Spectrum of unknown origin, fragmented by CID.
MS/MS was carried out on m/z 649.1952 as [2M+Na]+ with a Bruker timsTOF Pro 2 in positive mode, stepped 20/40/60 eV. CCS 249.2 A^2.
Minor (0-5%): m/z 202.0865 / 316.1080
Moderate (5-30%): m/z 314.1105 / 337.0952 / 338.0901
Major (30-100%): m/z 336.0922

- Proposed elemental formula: C12H19N5OS2
- Compound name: 5-{[(5-tert-butyl-1,3,4-oxadiazol-2-yl)methyl]sulfanyl}-N-(propan-2-yl)-1,3,4-thiadiazol-2-amine
- Can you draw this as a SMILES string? CC(C)Nc1nnc(SCc2nnc(C(C)(C)C)o2)s1
